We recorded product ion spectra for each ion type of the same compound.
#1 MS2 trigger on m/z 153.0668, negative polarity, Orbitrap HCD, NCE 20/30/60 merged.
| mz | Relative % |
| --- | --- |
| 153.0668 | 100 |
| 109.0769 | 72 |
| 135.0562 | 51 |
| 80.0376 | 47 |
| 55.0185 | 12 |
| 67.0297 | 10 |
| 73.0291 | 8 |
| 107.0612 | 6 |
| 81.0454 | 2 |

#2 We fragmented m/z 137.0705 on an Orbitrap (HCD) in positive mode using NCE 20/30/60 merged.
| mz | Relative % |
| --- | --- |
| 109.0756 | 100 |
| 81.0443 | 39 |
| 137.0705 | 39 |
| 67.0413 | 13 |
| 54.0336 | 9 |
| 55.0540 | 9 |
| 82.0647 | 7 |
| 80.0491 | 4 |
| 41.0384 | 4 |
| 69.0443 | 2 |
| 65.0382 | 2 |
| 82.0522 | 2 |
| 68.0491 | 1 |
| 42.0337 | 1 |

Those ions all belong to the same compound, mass 154.0741 from 153.0668 as [M-H]-, 154.0738 from 137.0705 as [M+H-H2O]+.
Formula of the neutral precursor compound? C7H10N2O2
Exercise: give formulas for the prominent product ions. from the [M+H-H2O]+ precursor, 109.0756 C6H9N2+; 81.0443 C4H5N2+; 80.0491 C5H6N+; 55.0540 C4H7+; 41.0384 C3H5+
2D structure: CC(Cc1cnc[nH]1)C(=O)O
Compound: 3-(1H-imidazol-4-yl)-2-methylpropanoic acid
